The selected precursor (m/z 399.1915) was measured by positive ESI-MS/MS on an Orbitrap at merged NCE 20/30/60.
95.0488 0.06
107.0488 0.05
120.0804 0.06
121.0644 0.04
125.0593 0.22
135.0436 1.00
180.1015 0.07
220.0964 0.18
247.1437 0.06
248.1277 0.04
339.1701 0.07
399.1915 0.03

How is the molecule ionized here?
[M+H]+
Formula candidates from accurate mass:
C22H26N2O5 (+0.1 ppm), C14H27F5N2O5 (+0.5 ppm), C18H30F3O4P (+2.1 ppm), C17H35ClN2O2S2 (+3.5 ppm); 47 CHNOPSFCl formulas within 5 ppm
Deduce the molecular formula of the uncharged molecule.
C22H26N2O5
What's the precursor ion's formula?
C22H27N2O5+
Note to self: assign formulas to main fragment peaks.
339.1701 C20H23N2O3+; 247.1437 C14H19N2O2+; 220.0964 C12H14NO3+; 180.1015 C10H14NO2+; 135.0436 C8H7O2+; 120.0804 C8H10N+; 107.0488 C7H7O+; 95.0488 C6H7O+
Key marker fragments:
135.0436 = methylenedioxybenzyl or methoxybenzoyl, 120.0804 = phenylalanine immonium
Output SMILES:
C(c1ccccc1)C(NC(=O)CCCNC(=O)c1cccc(OC)c1)C(=O)OC
